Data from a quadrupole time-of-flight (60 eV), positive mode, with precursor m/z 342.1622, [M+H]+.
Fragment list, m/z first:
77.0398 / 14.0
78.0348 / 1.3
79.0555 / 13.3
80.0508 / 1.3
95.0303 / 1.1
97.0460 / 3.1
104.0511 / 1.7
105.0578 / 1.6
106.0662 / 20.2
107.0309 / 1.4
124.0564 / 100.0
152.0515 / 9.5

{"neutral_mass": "341.1540", "precursor_ion": "C19H21FN3O2+", "fragments": "152.0515 C8H7FNO+, 124.0564 C7H7FN+, 97.0460 C6H6F+", "formula": "C19H20FN3O2", "rdbe": "11", "groups": "amide, benzene ring, aryl fluoride", "smiles": "NC(=O)c1ccc(CN(C(=O)c2[nH]ccc2C2CC2)C2CC2)c(F)c1", "name": "N-[(4-carbamoyl-2-fluorophenyl)methyl]-N,3-dicyclopropyl-1H-pyrrole-2-carboxamide"}
